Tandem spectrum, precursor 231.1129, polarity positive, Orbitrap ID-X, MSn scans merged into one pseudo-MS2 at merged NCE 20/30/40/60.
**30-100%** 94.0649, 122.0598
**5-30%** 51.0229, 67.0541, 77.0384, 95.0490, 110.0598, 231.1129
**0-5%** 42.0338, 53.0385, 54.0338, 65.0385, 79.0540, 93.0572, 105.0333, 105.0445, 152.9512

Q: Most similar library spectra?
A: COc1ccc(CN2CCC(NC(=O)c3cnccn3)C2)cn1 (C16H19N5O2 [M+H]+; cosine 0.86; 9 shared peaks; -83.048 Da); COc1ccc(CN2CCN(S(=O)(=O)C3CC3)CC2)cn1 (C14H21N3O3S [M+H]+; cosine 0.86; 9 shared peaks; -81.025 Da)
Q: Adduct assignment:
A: [M+H]+
Q: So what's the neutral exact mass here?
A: 230.1055
Q: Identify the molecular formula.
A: C13H14N2O2
Q: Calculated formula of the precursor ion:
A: C13H15N2O2+
Q: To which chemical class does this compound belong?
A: Benzenoids > Benzene and substituted derivatives > Diphenylmethanes
Q: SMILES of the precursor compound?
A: Nc1ccc(O)c(Cc2cc(N)ccc2O)c1
Q: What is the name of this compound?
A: 2,2'-Methylenebis(4-aminophenol)
